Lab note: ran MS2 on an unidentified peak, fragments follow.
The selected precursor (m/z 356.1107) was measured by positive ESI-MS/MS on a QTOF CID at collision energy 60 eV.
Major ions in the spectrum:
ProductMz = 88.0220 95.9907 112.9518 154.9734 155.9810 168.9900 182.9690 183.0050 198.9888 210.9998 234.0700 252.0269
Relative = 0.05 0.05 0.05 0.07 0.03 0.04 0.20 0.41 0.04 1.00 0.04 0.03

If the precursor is [M+H]+, then M = 356.1107 - 1.0073 = 355.1034 Da.
The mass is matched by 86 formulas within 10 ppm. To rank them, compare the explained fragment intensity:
C15H21N3O3S2 +2.8 ppm, 100%
C14H23ClFNO4S +3.9 ppm, 98%
C13H23FNO5PS +4.4 ppm, 96%
C11H17F3N5O3P +3.7 ppm, 89%
Equal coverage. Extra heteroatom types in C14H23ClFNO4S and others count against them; C15H21N3O3S2 stands (+2.8 ppm, RDBE 7).
Explaining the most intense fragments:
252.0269 C10H10N3OS2+, loss of C5H12O2
210.9998 C8H7N2OS2+, loss of C7H15NO2
183.0050 C7H7N2S2+, loss of C8H15NO3
182.9690 C6H3N2OS2+, loss of C9H19NO2
155.9810 C5H4N2S2+, loss of C10H18NO3
154.9734 C5H3N2S2+, loss of C10H19NO3
Our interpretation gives methyl 2-{[2-(diethylamino)thieno[2,3-d][1,3]thiazol-5-yl]formamido}-2-methylpropanoate (C15H21N3O3S2): CCN(CC)c1nc2sc(C(=O)NC(C)(C)C(=O)OC)cc2s1
